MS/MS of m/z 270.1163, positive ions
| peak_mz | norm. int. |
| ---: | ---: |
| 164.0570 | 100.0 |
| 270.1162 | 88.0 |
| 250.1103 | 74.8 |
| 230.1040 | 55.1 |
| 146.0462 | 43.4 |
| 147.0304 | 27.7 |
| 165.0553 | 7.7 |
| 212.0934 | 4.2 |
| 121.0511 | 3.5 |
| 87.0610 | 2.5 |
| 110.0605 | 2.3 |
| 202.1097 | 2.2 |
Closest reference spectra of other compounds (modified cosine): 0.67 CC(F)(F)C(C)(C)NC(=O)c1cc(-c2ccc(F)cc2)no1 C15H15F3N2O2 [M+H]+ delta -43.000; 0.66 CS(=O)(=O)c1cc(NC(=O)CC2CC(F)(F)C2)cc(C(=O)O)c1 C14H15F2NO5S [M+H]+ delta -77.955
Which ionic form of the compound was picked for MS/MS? [M+H]+
Formula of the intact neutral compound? C11H13F2N5O
What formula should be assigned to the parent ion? C11H14F2N5O+
Fragment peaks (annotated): 250.1103 C11H13FN5O+; 230.1040 C11H12N5O+; 164.0570 C6H6N5O+; 147.0304 C6H3N4O+; 146.0462 C6H4N5+
Which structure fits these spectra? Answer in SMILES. CC(F)(F)C(C)(C)NC(=O)c1nc2ncccn2n1
MS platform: Bruker timsTOF Pro 2
CE: 20 eV
CCS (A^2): 160.3
